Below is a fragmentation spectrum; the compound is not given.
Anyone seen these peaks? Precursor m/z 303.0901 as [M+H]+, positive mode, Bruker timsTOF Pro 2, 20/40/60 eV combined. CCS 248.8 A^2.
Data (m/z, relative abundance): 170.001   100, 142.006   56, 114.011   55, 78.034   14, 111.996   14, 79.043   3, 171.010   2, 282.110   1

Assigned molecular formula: C16H15ClN2O2. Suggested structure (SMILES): O=C(Cn1cc(Cl)ccc1=O)N1CCCc2ccccc21.
